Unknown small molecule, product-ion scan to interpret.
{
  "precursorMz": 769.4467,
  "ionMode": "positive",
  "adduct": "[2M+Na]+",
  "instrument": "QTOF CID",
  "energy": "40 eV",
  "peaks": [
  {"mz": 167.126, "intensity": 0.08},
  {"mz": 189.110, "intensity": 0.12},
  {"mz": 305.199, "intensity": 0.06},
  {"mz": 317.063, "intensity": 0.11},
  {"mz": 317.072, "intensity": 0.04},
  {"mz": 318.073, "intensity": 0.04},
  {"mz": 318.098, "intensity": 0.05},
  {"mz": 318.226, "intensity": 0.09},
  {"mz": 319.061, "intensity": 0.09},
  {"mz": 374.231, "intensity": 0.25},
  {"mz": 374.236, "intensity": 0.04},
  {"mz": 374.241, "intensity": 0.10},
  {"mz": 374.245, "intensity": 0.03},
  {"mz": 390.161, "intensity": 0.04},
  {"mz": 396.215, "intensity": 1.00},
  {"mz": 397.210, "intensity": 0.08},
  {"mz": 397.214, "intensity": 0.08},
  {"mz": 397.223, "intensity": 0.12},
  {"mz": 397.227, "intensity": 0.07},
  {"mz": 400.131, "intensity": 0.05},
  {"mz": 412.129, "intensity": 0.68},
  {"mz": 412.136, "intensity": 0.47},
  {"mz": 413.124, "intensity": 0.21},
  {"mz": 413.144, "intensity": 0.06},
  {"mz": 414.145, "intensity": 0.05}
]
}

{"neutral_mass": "373.2278", "precursor_ion": "C40H56F2N10NaO2+", "formula": "C20H28FN5O", "rdbe": "9", "groups": "urea, benzene ring, piperidine, aryl fluoride", "smiles": "c1cc(F)ccc1CC(NC(=O)N1CCC(Cn2ccnn2)CC1)C(C)C"}
